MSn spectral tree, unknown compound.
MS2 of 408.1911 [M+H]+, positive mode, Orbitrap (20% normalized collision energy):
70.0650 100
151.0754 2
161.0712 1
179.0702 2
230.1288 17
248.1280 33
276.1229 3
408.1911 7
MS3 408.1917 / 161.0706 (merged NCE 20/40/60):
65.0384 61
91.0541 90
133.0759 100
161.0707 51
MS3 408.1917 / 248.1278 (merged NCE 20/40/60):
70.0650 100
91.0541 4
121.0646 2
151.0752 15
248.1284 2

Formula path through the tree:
C23H26N3O4+, minus C14H17NO3 gives C9H9N2O+
C23H26N3O4+, minus C9H8N2O gives C14H18NO3+
{"formula": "C23H25N3O4", "name": "2-(3,5-DIMETHOXYPHENYL)-1-{2-[3-(4-METHYLPHENYL)-1,2,4-OXADIAZOL-5-YL]PYRROLIDIN-1-YL}ETHAN-1-ONE", "smiles": "c1c(CC(=O)N2CCCC2c2nc(-c3ccc(C)cc3)no2)cc(OC)cc1OC"}
